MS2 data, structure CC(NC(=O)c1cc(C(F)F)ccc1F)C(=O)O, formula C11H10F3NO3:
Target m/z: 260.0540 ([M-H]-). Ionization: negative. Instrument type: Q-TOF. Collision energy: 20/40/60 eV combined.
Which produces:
strong (>30%): 105.0151 125.0210 141.0222 145.0272 156.0456 176.0519 196.0581
medium (5-30%): 152.0314
Collision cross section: 157.9
